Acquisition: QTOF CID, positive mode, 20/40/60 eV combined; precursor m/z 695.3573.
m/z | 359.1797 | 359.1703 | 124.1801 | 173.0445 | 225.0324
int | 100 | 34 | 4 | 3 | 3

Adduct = [2M+Na]+
Formula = C18H25FN2O3
Precursor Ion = C36H50F2N4NaO6+
Rdbe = 7
Groups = amide; alcohol; secondary amine; benzene ring; piperidine; aryl fluoride
Smiles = O=C(N1CCC(OCc2ccc(F)cc2)CC1)C1(O)CCCNC1
